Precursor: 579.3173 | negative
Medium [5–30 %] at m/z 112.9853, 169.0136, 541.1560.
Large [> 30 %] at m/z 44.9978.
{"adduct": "[M+HCOO]-", "formula": "C30H46O8", "fragments": "44.9978 CHO2-", "rdbe": "8", "class": "Lipids and lipid-like molecules > Steroids and steroid derivatives > Steroid lactones", "smiles": "C1(C)OC(OC2CCC3(C)C(CCC4C3CCC3(C)C(C5=CC(=O)OC5)CCC43O)C2)C(O)C(OC)C1O", "name": "Neriifolin", "reported_from": "Nerium oleander, Thevetia peruviana, Cerbera manghas and 5 more", "instrument": "Orbitrap ID-X", "collision_energy": "NCE 20%"}
